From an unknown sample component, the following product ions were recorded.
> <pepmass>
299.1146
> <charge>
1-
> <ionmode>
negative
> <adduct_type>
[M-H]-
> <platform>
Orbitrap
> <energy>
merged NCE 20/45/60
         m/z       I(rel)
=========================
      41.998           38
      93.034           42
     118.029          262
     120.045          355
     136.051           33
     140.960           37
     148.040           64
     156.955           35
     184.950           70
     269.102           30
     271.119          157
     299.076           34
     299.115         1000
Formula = C15H16N4O3
Smiles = CC(C)n1cc(NC(=O)c2ccc3c(c2)NC(=O)CO3)cn1
